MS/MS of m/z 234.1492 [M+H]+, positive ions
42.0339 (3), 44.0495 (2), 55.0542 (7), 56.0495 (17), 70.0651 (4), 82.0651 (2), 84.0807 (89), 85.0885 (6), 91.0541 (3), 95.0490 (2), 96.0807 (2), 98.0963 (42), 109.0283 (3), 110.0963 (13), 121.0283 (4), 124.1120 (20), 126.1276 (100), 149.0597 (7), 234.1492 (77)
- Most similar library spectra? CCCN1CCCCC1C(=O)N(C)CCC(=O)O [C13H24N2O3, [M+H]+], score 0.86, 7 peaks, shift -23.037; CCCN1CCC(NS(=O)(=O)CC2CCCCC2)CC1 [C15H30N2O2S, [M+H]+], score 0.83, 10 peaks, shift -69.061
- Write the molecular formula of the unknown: C14H19NO2
- What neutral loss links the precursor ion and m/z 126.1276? C6H4O2
- Write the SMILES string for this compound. c1ccc2c(c1)OCC(CN1CCCCC1)O2
- What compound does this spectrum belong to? Piperoxan
- Instrument: Orbitrap ID-X, MSn scans merged into one pseudo-MS2
- Energy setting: merged NCE 20/40/45/60
